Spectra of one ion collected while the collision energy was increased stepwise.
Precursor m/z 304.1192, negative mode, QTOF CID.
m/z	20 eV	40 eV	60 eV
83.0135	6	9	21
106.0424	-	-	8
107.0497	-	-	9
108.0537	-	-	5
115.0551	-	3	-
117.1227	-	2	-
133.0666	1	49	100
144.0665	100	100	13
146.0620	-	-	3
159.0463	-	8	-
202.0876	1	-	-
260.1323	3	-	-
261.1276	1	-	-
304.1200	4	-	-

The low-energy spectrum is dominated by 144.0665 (C6H10NO3-), the high-energy spectrum by 133.0666 (C9H9O-).
ADDUCT	[M-H]-
FRAGMENTS	144.0665 C6H10NO3-, 133.0666 C9H9O-, 83.0135 C4H3O2-
FORMULA	C16H19NO5
SMILES	O=C(O)CC1COCCN1C(=O)C1CCOc2ccccc21
NAME	2-[4-(3,4-dihydro-2H-1-benzopyran-4-carbonyl)morpholin-3-yl]acetic acid
